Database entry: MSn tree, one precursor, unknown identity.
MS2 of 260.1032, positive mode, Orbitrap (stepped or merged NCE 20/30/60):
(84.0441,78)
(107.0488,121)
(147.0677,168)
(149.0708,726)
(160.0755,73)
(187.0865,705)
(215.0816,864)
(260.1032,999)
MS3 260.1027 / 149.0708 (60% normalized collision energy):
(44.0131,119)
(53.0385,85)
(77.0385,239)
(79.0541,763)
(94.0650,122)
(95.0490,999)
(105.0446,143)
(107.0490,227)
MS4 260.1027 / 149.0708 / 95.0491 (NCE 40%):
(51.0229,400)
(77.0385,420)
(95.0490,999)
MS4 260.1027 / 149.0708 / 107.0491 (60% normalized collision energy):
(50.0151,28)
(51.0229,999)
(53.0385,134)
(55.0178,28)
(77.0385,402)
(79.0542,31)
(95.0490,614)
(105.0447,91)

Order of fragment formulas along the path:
C13H14N3O3+, minus C5H5NO2 gives C8H9N2O+, minus C2H2N2 gives C6H7O+
C13H14N3O3+, minus C5H5NO2 gives C8H9N2O+, minus CH2N2 gives C7H7O+
Question: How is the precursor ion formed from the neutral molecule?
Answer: [M+H]+
Question: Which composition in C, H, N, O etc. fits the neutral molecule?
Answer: C13H13N3O3
Question: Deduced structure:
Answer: Cc1ccc2oc(NC3CCC(=O)NC3=O)nc2c1
